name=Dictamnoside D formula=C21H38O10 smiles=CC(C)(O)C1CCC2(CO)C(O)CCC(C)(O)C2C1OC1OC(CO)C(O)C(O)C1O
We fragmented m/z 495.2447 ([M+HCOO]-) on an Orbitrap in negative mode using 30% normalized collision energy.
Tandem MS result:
strong (above 30% of base peak) | 59.0135 [C2H3O2-]; 71.0135 [C3H3O2-]; 89.0241 [C3H5O3-]; 101.0241 [C4H5O3-]; 113.0241 [C5H5O3-]; 119.0347 [C4H7O4-]; 179.0556 [C6H11O6-]; 287.1849 [C15H27O5-]
